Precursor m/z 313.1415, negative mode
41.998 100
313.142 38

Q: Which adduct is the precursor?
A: [M-H]-
Q: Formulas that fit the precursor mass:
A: C15H18N6O2 (-1.1 ppm), C17H21F3O2 (-1.9 ppm), C12H27FN2O2S2 (-3.3 ppm), C9H24Cl2N8 (-4.2 ppm), C12H19FN6O3 (-4.7 ppm); 18 CHNOPSFCl formulas within 5 ppm
Q: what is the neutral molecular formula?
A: C15H18N6O2
Q: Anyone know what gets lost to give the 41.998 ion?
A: C14H17N5O
Q: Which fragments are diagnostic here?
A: 41.998 = cyanate
Q: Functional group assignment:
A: amide; pyridine; piperidine
Q: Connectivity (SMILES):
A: n1ccn(CC2CCCN(C(=O)c3ccc(C(N)=O)cn3)C2)n1
Q: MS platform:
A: Orbitrap ID-X
Q: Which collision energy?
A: NCE 20
